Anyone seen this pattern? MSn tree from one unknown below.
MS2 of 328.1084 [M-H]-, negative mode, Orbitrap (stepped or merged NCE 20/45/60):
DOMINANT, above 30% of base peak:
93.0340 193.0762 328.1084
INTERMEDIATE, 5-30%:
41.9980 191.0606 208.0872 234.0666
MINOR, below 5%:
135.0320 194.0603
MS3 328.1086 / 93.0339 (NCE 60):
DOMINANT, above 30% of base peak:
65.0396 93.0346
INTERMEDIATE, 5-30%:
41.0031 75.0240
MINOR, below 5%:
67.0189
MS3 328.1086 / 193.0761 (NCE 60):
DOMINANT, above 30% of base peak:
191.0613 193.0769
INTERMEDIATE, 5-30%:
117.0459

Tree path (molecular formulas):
C20H14N3O2-, minus C14H9N3O gives C6H5O-
C20H14N3O2-, minus C7H5NO2 gives C13H9N2-
Q: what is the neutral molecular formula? C20H15N3O2
Which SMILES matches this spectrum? O=C(NNc1c2ccccc2nc2ccccc12)c1ccc(O)cc1
